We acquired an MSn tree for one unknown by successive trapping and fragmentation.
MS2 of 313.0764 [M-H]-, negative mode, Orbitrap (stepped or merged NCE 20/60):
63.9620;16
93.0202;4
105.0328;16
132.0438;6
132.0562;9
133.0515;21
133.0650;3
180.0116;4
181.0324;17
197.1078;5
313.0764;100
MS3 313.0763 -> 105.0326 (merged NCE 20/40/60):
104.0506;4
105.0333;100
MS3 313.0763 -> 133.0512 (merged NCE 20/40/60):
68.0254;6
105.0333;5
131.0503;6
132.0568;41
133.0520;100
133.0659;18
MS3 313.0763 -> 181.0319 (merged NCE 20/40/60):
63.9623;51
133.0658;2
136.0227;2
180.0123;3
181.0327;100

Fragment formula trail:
C15H13N4O2S- -(C9H8O2S)-> C6H5N4-
C15H13N4O2S- -(C6H4N4)-> C9H9O2S-
Anyone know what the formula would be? C15H14N4O2S. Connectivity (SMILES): c1nnc2c(NS(=O)(=O)c3ccc4c(c3)CCC4)cccn12. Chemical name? N-{[1,2,4]TRIAZOLO[4,3-A]PYRIDIN-8-YL}-2,3-DIHYDRO-1H-INDENE-5-SULFONAMIDE.
